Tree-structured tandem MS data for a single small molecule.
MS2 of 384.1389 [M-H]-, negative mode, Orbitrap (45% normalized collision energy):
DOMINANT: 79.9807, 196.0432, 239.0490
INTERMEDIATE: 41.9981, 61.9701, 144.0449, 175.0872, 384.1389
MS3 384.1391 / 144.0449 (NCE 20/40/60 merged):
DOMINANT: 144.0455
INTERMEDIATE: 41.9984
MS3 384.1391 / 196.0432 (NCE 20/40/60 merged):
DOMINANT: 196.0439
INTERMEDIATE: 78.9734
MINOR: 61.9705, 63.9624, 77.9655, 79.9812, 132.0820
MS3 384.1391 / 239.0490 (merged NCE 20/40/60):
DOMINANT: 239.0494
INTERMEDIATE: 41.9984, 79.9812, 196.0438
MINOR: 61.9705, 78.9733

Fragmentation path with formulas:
C20H22N3O3S-, minus C11H12N2O gives C9H10NO2S-
C20H22N3O3S-, minus C10H11N gives C10H11N2O3S-
Question: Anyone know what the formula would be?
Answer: C20H23N3O3S
Question: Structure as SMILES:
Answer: CN1Cc2ccccc2C(NC(=O)c2cc3c(c(S(N)(=O)=O)c2)CCC3)C1
